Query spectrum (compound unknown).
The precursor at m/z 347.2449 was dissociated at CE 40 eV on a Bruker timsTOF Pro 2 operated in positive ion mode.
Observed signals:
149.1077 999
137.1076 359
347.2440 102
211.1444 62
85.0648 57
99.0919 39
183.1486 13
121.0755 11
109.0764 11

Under [M+H]+, neutral M equals 347.2449 - 1.0073 = 346.2376 Da.
Mass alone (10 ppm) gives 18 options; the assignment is C19H30N4O2, error +2.2 ppm, RDBE 7.
What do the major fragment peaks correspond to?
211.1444 C11H19N2O2+, loss of C8H12N2
149.1077 C9H13N2+, loss of C10H18N2O2
137.1076 C8H13N2+, loss of C11H18N2O2
99.0919 C5H11N2+, loss of C14H20N2O2
85.0648 C5H9O+, loss of C14H22N4O
So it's Cc1nc2n(c1CN1CCN(C(=O)C3OCCC3C)CC1)CCCC2, which fits C19H30N4O2.
